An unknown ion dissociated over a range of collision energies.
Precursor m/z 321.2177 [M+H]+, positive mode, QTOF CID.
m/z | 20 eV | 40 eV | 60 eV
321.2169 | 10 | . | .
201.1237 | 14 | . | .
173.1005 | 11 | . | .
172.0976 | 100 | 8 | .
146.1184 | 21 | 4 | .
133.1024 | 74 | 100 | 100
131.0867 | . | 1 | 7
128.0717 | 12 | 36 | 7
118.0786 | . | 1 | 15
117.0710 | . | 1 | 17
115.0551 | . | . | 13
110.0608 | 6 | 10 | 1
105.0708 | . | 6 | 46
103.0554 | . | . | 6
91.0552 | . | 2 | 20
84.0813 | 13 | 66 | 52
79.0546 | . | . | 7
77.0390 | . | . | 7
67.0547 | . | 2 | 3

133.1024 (C10H13+) becomes the base peak at high energy, while 172.0976 (C8H14NO3+) holds that role at low energy.
Fragments	201.1237 C9H17N2O3+; 172.0976 C8H14NO3+; 146.1184 C7H16NO2+; 133.1024 C10H13+; 128.0717 C6H10NO2+; 118.0786 C9H10+; 117.0710 C9H9+; 115.0551 C9H7+
Formula	C18H28N2O3
Smiles	Cc1cc(C)c(CNC(=O)N2CCCC(OCCO)C2)c(C)c1
